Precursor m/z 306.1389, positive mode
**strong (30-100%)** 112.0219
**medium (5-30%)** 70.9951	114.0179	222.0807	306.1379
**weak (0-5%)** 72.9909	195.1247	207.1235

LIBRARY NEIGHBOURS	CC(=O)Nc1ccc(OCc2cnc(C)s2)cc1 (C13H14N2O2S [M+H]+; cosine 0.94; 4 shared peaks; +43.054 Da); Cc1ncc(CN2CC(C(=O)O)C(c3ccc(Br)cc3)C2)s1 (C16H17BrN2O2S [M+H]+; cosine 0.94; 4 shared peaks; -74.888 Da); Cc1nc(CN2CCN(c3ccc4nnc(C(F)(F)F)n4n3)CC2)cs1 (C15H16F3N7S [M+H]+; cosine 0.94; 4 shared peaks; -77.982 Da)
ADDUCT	[M+H]+
FORMULA	C14H19N5OS
FRAGMENTS	222.0807 C9H12N5S+; 195.1247 C9H15N4O+; 112.0219 C5H6NS+
RDBE	8
GROUPS	thiazole; pyrimidine
SMILES	Cc1nc(CNc2nccc(NC3CCCOC3)n2)cs1
INSTRUMENT	Bruker timsTOF Pro 2
COLLISION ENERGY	40 eV
CCS	175.2
